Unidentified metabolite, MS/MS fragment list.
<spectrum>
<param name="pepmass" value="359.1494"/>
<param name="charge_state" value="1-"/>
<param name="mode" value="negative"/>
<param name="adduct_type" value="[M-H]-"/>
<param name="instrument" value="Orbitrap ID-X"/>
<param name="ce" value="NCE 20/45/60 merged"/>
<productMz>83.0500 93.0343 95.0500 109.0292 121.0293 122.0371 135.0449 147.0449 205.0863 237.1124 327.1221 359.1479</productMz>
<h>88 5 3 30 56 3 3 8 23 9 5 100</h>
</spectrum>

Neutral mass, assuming [M-H]-: 359.1494 + 1.0073 = 360.1567 Da.
The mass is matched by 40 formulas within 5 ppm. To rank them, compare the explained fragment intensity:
C15H25ClN4O4 +0.7 ppm, 100%
C18H26F2O3S -1.1 ppm, 100%
C14H25N4O5P +1.2 ppm, 100%
C20H24O6 -1.7 ppm, 100%
C13H21FN6O5 +2.6 ppm, 100%
Parsimony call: C20H24O6 (-1.7 ppm, RDBE 9) beats C15H25ClN4O4, which covers the fragments equally but needs more heteroatom kinds.
MS2 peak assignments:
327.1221 C19H19O5-, loss of methanol (CH4O)
237.1124 C13H17O4-, loss of C7H6O2
205.0863 C12H13O3-, loss of C8H10O3
147.0449 C9H7O2-, loss of C11H16O4
135.0449 C8H7O2-, loss of C12H16O4
121.0293 C7H5O2-, loss of C13H18O4
109.0292 C6H5O2-, loss of C14H18O4
93.0343 C6H5O-, loss of C14H18O5
83.0500 C5H7O-, loss of C15H16O5
Assign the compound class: Phenylpropanoids and polyketides > Diarylheptanoids > Linear diarylheptanoids
Verdict: COC(CCC(=O)CCc1ccc(O)c(O)c1)Cc1ccc(O)c(O)c1 (formula C20H24O6).
